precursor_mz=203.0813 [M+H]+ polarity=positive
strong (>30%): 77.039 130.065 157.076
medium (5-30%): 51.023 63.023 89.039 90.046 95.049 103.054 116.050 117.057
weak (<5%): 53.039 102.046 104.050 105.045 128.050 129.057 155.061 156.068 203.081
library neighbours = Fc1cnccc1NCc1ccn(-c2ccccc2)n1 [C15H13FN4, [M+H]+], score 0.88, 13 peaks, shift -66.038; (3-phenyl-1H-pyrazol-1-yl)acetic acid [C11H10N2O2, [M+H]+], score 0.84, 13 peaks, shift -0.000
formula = C11H10N2O2
precursor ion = C11H11N2O2+
fragments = 157.076 C10H9N2+; 77.039 C6H5+
diagnostic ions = 77.039 = phenyl
smiles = O=C(O)Cc1ccn(-c2ccccc2)n1
instrument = Orbitrap ID-X, MSn scans merged into one pseudo-MS2
collision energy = NCE 20/30/40/60 merged
